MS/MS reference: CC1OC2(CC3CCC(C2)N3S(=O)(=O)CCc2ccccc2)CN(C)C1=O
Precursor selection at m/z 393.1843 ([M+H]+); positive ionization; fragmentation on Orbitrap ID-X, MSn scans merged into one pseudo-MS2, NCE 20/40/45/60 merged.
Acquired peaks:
strong (>30%): 105.0697 393.1839
medium (5-30%): 51.0229 77.0385 79.0541 95.0490 226.1591 103.0540
